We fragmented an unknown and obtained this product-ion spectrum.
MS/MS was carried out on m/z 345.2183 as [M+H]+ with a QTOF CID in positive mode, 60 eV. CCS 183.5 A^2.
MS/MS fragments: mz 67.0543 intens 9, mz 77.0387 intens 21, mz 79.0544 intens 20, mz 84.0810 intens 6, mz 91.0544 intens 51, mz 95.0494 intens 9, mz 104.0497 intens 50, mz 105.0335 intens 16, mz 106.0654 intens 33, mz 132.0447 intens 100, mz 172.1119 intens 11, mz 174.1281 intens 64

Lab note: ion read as [M+H]+, so M = 345.2183 - 1.0073 = 344.2110 Da.
Exam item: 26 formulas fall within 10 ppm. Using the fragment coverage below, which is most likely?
C13H28N8OS +1.0 ppm, 72%
C20H28N2O3 +3.0 ppm, 100%
C14H29N6O2P +6.0 ppm, 72%
C13H25FN8O2 +7.5 ppm, 72%
C20H28N2O3 accounts for the largest share of fragment intensity and is selected (+3.0 ppm, RDBE 8).
Reading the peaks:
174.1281 C12H16N+, loss of C8H13NO3
172.1119 C12H14N+, loss of C8H15NO3
132.0447 C8H6NO+, loss of C12H23NO2
106.0654 C7H8N+, loss of C13H21NO3
105.0335 C7H5O+, loss of C13H24N2O2
104.0497 C7H6N+, loss of C13H23NO3
91.0544 C7H7+, loss of C13H22N2O3; benzyl/tropylium
79.0544 C6H7+, loss of C14H22N2O3
77.0387 C6H5+, loss of C14H24N2O3; phenyl
Conclusion: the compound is COC(=O)C1CCCC1NC(C(=O)N1CCCCC1)c1ccccc1, formula C20H28N2O3.
